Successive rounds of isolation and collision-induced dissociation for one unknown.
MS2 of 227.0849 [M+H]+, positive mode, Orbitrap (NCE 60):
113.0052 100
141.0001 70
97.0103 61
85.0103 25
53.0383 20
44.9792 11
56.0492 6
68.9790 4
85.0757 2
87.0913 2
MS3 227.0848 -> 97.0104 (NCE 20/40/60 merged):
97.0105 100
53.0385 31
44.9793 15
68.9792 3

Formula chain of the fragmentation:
C10H15N2O2S+ -(C5H10N2O2)-> C5H5S+
{"formula": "C10H14N2O2S", "smiles": "O=C(O)c1ccc(CN2CCNCC2)s1"}
